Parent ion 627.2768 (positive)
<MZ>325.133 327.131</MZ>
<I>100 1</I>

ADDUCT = [2M+Na]+
NEUTRAL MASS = 302.1431
FORMULA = C17H19FN2O2
INSTRUMENT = Bruker timsTOF Pro 2
COLLISION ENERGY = 40 eV
CCS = 252.3
